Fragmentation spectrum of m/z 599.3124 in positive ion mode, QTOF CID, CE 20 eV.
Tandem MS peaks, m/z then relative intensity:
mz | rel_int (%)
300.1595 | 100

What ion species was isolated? [2M+H]+
What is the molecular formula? C18H21NO3
Rings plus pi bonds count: 9
